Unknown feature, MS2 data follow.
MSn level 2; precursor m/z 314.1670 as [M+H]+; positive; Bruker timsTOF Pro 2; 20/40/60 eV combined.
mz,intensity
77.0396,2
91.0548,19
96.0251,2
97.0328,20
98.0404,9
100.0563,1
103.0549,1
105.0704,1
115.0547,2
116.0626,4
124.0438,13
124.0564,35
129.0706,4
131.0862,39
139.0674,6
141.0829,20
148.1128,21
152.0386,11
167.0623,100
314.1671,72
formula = C18H20FN3O
groups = urea; benzene ring; pyridine; aryl fluoride
smiles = CC(NC(=O)NCC1CC1c1ccccc1)c1cncc(F)c1
